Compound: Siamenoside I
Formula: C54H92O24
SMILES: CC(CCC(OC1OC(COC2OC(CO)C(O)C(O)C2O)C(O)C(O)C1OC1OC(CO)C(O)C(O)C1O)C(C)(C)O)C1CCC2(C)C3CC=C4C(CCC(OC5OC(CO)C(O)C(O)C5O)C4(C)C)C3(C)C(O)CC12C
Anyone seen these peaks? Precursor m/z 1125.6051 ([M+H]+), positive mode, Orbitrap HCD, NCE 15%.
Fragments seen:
m/z 603.4247 intensidad 8 "C36H59O7+" / m/z 487.1647 intensidad 4 "C18H31O15+" / m/z 459.3830 intensidad 18 / m/z 441.3727 intensidad 38 / m/z 423.3621 intensidad 37 / m/z 405.3517 intensidad 8 / m/z 325.1130 intensidad 100 / m/z 289.0922 intensidad 6 / m/z 163.0600 intensidad 18 "C6H11O5+" / m/z 145.0493 intensidad 18 "C6H9O4+" / m/z 127.0388 intensidad 5 "C6H7O3+" / m/z 85.0283 intensidad 6 "C4H5O2+"
